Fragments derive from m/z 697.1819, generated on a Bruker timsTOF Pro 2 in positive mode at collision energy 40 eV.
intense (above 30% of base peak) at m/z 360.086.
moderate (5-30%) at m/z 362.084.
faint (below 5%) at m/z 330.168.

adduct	[2M+Na]+
neutral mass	337.0959
formula	C14H18F3NO3S
